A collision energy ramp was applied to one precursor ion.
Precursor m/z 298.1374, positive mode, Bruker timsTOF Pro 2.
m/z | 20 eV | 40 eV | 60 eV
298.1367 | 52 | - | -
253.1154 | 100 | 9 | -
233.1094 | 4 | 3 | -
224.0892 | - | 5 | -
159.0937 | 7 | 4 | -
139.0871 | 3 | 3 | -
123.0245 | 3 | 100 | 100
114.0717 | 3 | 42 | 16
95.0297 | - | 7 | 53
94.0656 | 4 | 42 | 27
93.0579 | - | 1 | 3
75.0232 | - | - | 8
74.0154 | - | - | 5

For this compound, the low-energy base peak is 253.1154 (C13H15F2N2O+) and the high-energy base peak is 123.0245 (C7H4FO+).
1. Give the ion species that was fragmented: [M+H]+
2. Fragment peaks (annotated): 253.1154 C13H15F2N2O+; 123.0245 C7H4FO+; 114.0717 C6H9FN+; 95.0297 C6H4F+; 94.0656 C6H8N+
3. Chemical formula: C14H17F2N3O2
4. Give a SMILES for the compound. NC(=O)CN1CC(F)CC1CNC(=O)c1ccccc1F
